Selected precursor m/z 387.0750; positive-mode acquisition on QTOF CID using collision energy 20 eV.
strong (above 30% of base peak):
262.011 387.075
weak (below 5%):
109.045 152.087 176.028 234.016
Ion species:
[M+H]+
Molecular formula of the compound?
C18H15FN4OS2
What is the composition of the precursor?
C18H16FN4OS2+
Note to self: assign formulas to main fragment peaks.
262.011 C11H8N3OS2+; 234.016 C10H8N3S2+; 109.045 C7H6F+
What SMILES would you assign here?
CC(Sc1nnc2sc3ccccc3n12)C(=O)NCc1ccc(F)cc1
